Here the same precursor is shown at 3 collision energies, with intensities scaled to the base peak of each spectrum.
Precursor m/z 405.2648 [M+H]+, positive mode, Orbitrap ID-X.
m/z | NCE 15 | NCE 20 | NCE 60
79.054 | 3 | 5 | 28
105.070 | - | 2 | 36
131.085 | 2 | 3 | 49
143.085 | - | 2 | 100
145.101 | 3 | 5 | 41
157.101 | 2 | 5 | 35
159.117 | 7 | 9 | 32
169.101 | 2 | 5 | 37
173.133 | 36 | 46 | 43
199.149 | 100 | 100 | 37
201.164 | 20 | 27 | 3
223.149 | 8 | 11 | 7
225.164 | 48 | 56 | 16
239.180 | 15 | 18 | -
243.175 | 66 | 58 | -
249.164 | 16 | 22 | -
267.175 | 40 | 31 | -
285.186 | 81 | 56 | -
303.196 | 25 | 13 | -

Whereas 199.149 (C15H19+) is the most intense fragment under gentle conditions, 143.085 (C11H11+) prevails under harsh ones.
{"fragments": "303.196 C19H27O3+, 285.186 C19H25O2+, 267.175 C19H23O+, 249.164 C19H21+, 243.175 C17H23O+, 239.180 C18H23+, 225.164 C17H21+, 223.149 C17H19+", "formula": "C24H36O5", "class": "Lactones / Delta valerolactones", "np_class": "Polyketides; Cyclic polyketides", "name": "lovastatin", "smiles": "CCC(C)C(=O)OC1CC(C)C=C2C=CC(C)C(CCC3CC(O)CC(=O)O3)C21", "reported_from": "Aspergillus terreus, Monascus ruber and 3 more"}
